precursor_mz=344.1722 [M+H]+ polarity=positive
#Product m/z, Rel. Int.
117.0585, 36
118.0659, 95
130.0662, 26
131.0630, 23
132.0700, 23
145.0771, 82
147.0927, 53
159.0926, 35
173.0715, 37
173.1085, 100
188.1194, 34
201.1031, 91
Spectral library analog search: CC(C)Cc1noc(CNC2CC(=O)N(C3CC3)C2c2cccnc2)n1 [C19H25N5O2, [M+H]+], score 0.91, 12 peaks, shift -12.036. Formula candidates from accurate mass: C17H21N5O3 (+1.4 ppm), C11H27Cl2N7O (-1.4 ppm), C12H27FN3O5P (-6.7 ppm), C14H22F5N3O (-9.8 ppm); 43 CHNOPSFCl formulas within 10 ppm. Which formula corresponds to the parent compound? C17H21N5O3. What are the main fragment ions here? 201.1031 C12H13N2O+, 173.1085 C11H13N2+, 118.0659 C8H8N+. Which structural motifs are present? lactam, methoxy, secondary amine, pyridine. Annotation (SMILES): COCc1noc(CNC2CC(=O)N(C3CC3)C2c2cccnc2)n1. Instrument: Bruker timsTOF Pro 2. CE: 40 eV. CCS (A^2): 177.7.
